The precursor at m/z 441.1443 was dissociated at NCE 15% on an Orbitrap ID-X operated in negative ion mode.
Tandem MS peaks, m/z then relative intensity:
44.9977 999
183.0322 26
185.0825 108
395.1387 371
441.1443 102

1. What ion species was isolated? [M+HCOO]-
2. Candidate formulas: C20H21ClN6O (-1.1 ppm), C17H30ClO6P (-1.9 ppm), C10H21F5N8OS (-4.6 ppm), C12H28Cl2F2N6S (+5.0 ppm); 69 CHNOPSFCl formulas within 5 ppm
3. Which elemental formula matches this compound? C20H21ClN6O
4. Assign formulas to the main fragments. 395.1387 C20H20ClN6O-; 185.0825 C10H9N4-
5. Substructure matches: urea; benzene ring; pyrazole; aryl chloride
6. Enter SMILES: O=C(NCCn1nc(-c2cnccn2)cc1C1CC1)NCc1ccc(Cl)cc1
